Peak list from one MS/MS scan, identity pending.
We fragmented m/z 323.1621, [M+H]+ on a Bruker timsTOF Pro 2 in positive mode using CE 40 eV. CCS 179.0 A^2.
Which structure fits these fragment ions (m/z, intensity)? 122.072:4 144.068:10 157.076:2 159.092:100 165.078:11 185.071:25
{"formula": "C17H18N6O", "smiles": "Cc1cc(NC(=O)NC2CCc3ncnn3C2)c2ncccc2c1", "name": "1-(6-methylquinolin-8-yl)-3-{5H,6H,7H,8H-[1,2,4]triazolo[1,5-a]pyridin-6-yl}urea"}
